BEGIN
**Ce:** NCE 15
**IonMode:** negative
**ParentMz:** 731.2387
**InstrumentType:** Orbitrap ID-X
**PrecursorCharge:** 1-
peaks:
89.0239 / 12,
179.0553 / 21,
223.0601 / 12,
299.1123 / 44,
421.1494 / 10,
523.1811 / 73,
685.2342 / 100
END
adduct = [M+HCOO]-
formula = C31H42O17
fragments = 685.2342 C31H41O17-; 523.1811 C25H31O12-; 299.1123 C14H19O7-; 179.0553 C6H11O6-; 89.0239 C3H5O3-
neutral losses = CH2O2 (formic acid from the adduct) to 685.2342
np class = Terpenoids > Monoterpenoids > Secoiridoid monoterpenoids
smiles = CC=C1C(OC2OC(CO)C(O)C(O)C2O)OC=C(C(=O)OC)C1CC(=O)OCC1OC(OCCc2ccc(O)cc2)C(O)C(O)C1O
name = Nuezhenide
reported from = Ligustrum lucidum, Ligustrum japonicum and others
